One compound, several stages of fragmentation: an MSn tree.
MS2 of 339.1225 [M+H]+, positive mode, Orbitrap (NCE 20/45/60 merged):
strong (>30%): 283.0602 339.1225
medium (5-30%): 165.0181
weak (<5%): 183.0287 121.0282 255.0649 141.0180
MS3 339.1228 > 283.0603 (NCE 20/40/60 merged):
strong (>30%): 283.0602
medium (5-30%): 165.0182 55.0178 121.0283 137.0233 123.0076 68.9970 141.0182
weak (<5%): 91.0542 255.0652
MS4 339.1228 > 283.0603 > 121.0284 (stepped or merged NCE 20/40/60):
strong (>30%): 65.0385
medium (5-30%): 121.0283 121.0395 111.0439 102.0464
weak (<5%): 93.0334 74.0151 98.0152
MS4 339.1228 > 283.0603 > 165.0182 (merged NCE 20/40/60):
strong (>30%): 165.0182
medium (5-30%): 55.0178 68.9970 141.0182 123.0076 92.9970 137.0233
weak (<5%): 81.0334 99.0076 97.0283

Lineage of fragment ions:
C20H19O5+ -(C4H8)-> C16H11O5+
Based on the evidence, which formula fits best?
C20H18O5
Structure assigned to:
Dihydroalpinumisoflavone
What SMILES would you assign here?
CC1(C)CCc2c(cc3occ(-c4ccc(O)cc4)c(=O)c3c2O)O1
